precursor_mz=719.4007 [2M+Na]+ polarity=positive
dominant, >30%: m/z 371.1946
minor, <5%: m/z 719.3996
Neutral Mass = 348.2049
Formula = C19H28N2O4
Instrument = Bruker timsTOF Pro 2
Collision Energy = 20 eV
Ccs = 259.6
